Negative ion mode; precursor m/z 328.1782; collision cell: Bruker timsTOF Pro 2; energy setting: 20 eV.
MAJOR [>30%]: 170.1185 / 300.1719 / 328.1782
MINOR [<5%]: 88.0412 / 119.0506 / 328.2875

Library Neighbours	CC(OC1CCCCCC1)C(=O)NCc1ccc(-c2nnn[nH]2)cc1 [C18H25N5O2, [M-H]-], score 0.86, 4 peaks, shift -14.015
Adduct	[M-H]-
Candidate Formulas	C17H23N5O2 (+0.9 ppm), C13H28FNO7 (+1.5 ppm), C9H27N7O4S (+2.9 ppm), C11H25F2N5O4 (-6.0 ppm), C17H28FNO2S (+9.1 ppm); 26 CHNOPSFCl formulas within 10 ppm
Formula	C17H23N5O2
Rdbe	9
Smiles	CC(OC1CCCCC1)C(=O)NCc1ccc(-c2nnn[nH]2)cc1
